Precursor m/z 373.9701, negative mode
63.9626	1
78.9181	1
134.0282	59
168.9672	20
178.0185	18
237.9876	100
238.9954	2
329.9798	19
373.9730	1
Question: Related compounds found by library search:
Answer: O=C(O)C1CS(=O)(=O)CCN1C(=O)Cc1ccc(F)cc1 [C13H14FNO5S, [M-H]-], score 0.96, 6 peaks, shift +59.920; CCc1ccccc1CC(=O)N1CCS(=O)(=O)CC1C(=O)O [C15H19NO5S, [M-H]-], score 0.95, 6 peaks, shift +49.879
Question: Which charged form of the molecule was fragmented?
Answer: [M-H]-
Question: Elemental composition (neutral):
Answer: C13H14BrNO5S
Question: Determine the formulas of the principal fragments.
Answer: 329.9798 C12H13BrNO3S-; 237.9876 C10H9BrNO-; 178.0185 C5H8NO4S-; 168.9672 C7H6Br-; 134.0282 C4H8NO2S-
Question: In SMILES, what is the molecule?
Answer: O=C(O)C1CS(=O)(=O)CCN1C(=O)Cc1ccc(Br)cc1
Question: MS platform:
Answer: Bruker timsTOF Pro 2
Question: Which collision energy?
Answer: 20 eV
Question: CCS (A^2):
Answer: 174.2
